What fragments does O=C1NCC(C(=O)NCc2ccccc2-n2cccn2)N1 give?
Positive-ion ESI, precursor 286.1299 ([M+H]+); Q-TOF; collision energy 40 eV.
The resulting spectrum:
157.076, 100 | 130.066, 70 | 117.058, 16 | 156.069, 6 | 85.041, 5 | 103.055, 2
Ion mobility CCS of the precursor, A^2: 164.9
